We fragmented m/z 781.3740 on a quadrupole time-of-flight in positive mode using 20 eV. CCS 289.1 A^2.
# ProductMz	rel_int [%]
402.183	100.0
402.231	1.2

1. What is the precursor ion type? [2M+Na]+
2. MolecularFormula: C19H29N3O3S
